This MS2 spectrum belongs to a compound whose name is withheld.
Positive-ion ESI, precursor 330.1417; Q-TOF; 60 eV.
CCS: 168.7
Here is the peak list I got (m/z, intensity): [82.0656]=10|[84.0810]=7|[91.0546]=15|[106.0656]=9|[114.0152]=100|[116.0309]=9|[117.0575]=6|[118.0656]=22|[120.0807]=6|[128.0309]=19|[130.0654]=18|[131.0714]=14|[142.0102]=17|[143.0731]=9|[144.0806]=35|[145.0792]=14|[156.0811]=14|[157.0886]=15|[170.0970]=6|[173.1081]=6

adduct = [M+H]+
neutral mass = 329.1340
fragments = 144.0806 C10H10N+; 142.0102 C6H2F2NO+; 130.0654 C9H8N+; 118.0656 C8H8N+; 114.0152 C5H2F2N+
formula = C18H17F2N3O
rdbe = 11
smiles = O=C(c1ncc(F)cc1F)N1CC2CCCN2Cc2ccccc21
